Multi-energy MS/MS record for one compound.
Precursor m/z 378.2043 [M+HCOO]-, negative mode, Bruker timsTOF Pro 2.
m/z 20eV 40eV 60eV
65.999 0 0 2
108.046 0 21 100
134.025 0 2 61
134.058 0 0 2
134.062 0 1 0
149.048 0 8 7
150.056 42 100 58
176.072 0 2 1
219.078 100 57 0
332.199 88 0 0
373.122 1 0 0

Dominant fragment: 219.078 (C11H11N2O3-) at low energy, 108.046 (C6H6NO-) at high energy.
1. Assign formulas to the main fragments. 332.199 C18H26N3O3-, 219.078 C11H11N2O3-, 150.056 C8H8NO2-, 134.025 C7H4NO2-, 108.046 C6H6NO-
2. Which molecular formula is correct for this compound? C18H27N3O3
3. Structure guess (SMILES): CC(=O)Nc1cccc(OCCNC(=O)N(C)C2CCCCC2)c1
